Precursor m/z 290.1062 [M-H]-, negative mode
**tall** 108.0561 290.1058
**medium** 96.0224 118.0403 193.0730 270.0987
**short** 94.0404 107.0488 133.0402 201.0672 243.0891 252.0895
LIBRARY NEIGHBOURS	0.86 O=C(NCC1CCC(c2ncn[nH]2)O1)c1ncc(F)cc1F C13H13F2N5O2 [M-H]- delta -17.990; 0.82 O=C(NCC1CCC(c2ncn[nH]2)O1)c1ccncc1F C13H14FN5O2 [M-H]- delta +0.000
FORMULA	C13H14FN5O2
FRAGMENTS	270.0987 C13H12N5O2-; 193.0730 C8H9N4O2-; 108.0561 C5H6N3-
SMILES	O=C(NCC1CCC(c2ncn[nH]2)O1)c1ncccc1F
INSTRUMENT	Bruker timsTOF Pro 2
COLLISION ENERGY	stepped 20/40/60 eV
CCS	183.4
